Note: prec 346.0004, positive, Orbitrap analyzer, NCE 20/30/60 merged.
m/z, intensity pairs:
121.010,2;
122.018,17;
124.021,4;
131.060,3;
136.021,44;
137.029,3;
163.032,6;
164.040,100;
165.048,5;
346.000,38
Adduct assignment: [M+H]+
Neutral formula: C15H12BrN3S
Proposed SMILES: Cn1c(=NN=Cc2ccc(Br)cc2)sc2ccccc21
